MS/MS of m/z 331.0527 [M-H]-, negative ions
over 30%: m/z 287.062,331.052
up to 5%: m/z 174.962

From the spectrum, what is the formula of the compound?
C13H17ClN2O4S
Name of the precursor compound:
2-[4-(4-chlorobenzenesulfonyl)piperazin-1-yl]propanoic acid
Q: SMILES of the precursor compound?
CC(C(=O)O)N1CCN(S(=O)(=O)c2ccc(Cl)cc2)CC1
MS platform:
Bruker timsTOF Pro 2
Collision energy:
20 eV
Collision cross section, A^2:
181.1
